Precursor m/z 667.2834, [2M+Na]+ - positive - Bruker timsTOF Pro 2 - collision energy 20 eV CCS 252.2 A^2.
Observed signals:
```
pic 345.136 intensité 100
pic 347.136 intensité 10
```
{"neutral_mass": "322.1463", "formula": "C15H22N4O2S"}
